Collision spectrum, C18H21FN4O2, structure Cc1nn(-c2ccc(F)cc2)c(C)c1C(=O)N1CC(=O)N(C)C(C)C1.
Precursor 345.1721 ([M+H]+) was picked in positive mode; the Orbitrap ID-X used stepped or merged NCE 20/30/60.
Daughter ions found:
peak_mz:
42.0337, 67.0175, 70.0648, 72.0806, 122.0397, 127.0864, 136.0555, 148.0555, 174.0587, 195.0565, 217.0773, 345.1715
INTENSITY:
3.7, 3.4, 6.2, 5.6, 2.7, 35.2, 5.9, 11.2, 2.5, 2.5, 100.0, 33.2
